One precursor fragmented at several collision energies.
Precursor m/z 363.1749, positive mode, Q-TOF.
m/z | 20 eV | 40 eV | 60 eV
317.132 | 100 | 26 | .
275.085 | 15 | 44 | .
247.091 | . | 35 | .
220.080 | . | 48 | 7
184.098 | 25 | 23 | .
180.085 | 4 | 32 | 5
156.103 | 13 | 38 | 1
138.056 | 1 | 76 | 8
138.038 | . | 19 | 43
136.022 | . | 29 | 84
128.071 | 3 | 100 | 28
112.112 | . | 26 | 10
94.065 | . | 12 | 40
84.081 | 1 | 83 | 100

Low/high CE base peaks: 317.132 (C17H21N2O2S+) / 84.081 (C5H10N+).
Question: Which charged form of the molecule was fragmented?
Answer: [M+H]+
Question: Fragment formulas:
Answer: 317.132 C17H21N2O2S+, 275.085 C14H15N2O2S+, 247.091 C13H15N2OS+, 220.080 C12H14NOS+, 184.098 C9H14NO3+, 180.085 C10H14NS+, 156.103 C8H14NO2+, 138.056 C7H8NO2+
Question: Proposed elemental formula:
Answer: C19H26N2O3S
Question: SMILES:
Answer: CCOC(=O)N1CCC(C(=O)N2CCC(C)Sc3ccccc32)CC1
